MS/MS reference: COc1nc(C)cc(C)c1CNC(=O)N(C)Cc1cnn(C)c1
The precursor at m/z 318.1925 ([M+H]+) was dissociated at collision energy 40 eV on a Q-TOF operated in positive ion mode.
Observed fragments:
150.092 999 C9H12NO+
120.082 515 C8H10N+
193.098 356 C10H13N2O2+
138.092 159 C8H12NO+
95.061 148 C5H7N2+
122.097 129 C8H12N+
135.069 108 C6H7N4+
118.066 51 C8H8N+
Ion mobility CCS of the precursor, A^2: 171.2
